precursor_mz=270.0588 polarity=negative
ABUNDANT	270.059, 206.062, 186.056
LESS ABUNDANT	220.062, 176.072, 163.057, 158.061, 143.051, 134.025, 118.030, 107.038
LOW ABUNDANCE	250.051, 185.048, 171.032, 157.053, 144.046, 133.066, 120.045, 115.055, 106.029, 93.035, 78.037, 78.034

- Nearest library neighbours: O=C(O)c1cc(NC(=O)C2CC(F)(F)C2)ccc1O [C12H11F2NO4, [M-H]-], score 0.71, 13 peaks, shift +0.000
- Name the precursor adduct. [M-H]-
- Elemental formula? C12H11F2NO4
- Key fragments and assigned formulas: 206.062 C11H9FNO2-, 186.056 C11H8NO2-, 158.061 C10H8NO-
- Predicted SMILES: FC1(F)CC1(C)C(=O)Nc1ccc(O)c(C(=O)O)c1
- MS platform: Bruker timsTOF Pro 2
- Energy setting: 20/40/60 eV combined
- Collision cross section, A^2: 155.7
